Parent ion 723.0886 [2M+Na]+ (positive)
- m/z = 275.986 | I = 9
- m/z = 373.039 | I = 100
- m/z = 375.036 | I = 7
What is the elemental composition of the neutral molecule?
C16H15ClN2O3S
Instrument:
Bruker timsTOF Pro 2
Energy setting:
40 eV
CCS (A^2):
237.3
